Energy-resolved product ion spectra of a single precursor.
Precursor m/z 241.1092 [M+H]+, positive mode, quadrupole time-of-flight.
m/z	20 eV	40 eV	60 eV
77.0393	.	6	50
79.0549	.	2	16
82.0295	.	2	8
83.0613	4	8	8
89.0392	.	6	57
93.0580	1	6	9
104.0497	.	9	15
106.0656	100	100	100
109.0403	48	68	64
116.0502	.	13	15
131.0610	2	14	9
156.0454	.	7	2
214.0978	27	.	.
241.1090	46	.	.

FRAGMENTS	214.0978 C12H12N3O+; 131.0610 C8H7N2+; 116.0502 C8H6N+; 109.0403 C5H5N2O+; 106.0656 C7H8N+; 104.0497 C7H6N+; 89.0392 C7H5+; 79.0549 C6H7+
FORMULA	C13H12N4O
SMILES	c1cc(NC(=O)c2cn[nH]c2C)ccc1CC#N
NAME	N-[4-(cyanomethyl)phenyl]-5-methyl-1H-pyrazole-4-carboxamide
